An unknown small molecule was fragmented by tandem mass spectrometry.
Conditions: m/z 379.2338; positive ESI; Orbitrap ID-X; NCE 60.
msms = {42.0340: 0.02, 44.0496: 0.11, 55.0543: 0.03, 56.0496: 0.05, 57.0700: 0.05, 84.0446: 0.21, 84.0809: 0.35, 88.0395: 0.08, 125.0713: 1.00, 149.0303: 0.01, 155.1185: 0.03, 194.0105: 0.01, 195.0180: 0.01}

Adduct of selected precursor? [M+H]+. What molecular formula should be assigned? C19H30N4O4. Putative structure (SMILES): Cc1cc(OC2CCN(C(=O)C(C)NC(=O)OC(C)(C)C)CC2)nc(C)n1.
